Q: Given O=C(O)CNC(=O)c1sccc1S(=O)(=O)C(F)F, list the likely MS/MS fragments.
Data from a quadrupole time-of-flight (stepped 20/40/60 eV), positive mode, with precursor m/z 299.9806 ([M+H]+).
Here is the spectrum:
• 81.988  102
• 86.991  102
• 109.983  320
• 130.963  73
• 174.952  801
• 176.948  400
• 224.949  999
• 253.976  265
Ion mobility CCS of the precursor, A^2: 154.0
